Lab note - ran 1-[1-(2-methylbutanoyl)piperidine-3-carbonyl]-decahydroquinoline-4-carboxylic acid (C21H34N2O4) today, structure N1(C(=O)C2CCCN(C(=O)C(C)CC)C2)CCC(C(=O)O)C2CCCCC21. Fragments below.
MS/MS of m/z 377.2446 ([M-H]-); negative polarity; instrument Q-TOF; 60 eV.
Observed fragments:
TALL at m/z 100.0774,180.1382,220.1691,249.1964.
MEDIUM at m/z 71.0510,168.1400,199.1324,206.1530,218.1569,232.1647,245.1631.
SHORT at m/z 192.1417.
Collision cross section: 205.3
